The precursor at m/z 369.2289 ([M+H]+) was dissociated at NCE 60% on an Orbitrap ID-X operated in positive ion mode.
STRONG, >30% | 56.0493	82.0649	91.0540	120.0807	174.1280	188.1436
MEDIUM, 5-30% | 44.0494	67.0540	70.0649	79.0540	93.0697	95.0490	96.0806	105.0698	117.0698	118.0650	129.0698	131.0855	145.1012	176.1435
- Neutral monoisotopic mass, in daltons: 368.2212
- Formula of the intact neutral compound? C21H28N4O2
- Which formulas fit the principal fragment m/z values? 174.1280 C12H16N+, 120.0807 C8H10N+, 91.0540 C7H7+, 82.0649 C5H8N+, 56.0493 C3H6N+
- List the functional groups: amide, alcohol, benzene ring, piperidine
- What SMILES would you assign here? O=C(Cn1cc(CC2(O)CCC2)nn1)N1CCC(Cc2ccccc2)CC1
